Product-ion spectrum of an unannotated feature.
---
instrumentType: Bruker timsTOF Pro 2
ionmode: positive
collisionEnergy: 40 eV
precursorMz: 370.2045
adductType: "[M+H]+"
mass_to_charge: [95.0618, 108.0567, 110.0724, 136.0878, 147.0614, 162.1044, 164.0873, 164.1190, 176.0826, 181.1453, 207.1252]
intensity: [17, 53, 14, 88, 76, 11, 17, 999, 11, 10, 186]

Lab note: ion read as [M+H]+, so M = 370.2045 - 1.0073 = 369.1972 Da.
Taking C20H24FN5O from the 42 candidates at 10 ppm (+2.0 ppm error, RDBE 11).
Peak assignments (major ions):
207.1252 C10H15N4O+, loss of C10H10FN
147.0614 C10H8F+, loss of C10H17N5O
Annotated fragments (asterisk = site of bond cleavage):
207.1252 *C(=O)NC1CCCN(c2cnn(C)c2)C1
147.0614 *C1C2Cc3cc(F)ccc3C12
This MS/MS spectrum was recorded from c1(N2CCCC(NC(=O)NC3C4Cc5cc(F)ccc5C43)C2)cnn(C)c1, which has the formula C20H24FN5O.
